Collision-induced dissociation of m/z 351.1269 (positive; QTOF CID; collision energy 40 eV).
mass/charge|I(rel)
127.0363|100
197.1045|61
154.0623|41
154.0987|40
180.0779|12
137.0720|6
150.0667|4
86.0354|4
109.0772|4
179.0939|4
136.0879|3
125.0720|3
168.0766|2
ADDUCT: [M+H]+
FORMULA: C16H16F2N4O3
FRAGMENTS: 150.0667 C7H8N3O+; 127.0363 C7H5F2+; 86.0354 C2H4N3O+
SMILES: Nc1nnc(C23COCC2CN(C(=O)Cc2c(F)cccc2F)C3)o1
